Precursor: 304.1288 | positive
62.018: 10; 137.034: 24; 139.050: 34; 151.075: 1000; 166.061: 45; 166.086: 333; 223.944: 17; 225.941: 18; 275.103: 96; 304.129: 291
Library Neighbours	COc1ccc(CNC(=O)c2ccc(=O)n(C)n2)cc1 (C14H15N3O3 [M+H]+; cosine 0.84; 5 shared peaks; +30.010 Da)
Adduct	[M+H]+
Candidate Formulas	C15H17N3O4 (-1.3 ppm), C15H23ClFNS (-2.8 ppm), C10H20F3N3O2S (-4.3 ppm); 14 CHNOPSFCl formulas within 5 ppm
Formula	C15H17N3O4
Precursor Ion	C15H18N3O4+
Fragments	166.086 C9H12NO2+, 166.061 C7H8N3O2+, 151.075 C9H11O2+
Instrument	Orbitrap ID-X
Collision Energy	20% (normalized)
